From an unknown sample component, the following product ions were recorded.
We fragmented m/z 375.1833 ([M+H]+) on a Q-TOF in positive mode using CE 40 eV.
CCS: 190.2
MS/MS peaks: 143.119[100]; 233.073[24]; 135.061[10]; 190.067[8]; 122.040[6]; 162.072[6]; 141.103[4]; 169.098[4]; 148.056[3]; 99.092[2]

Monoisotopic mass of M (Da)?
374.1754
State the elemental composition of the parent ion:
C19H24FN4O3+
Dominant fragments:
233.073 C12H10FN2O2+; 190.067 C11H9FNO+; 162.072 C10H9FN+; 143.119 C7H15N2O+; 141.103 C7H13N2O+
Interpret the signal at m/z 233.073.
C12H10FN2O2+
What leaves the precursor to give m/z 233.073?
C7H14N2O
Elemental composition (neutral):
C19H23FN4O3
Anyone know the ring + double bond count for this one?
10
Functional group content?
tertiary amine; urea; benzene ring; piperazine; morpholine; aryl fluoride
Identify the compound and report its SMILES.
O=C(NCCc1coc(-c2ccc(F)cc2)n1)N1CCN2CCOCC2C1
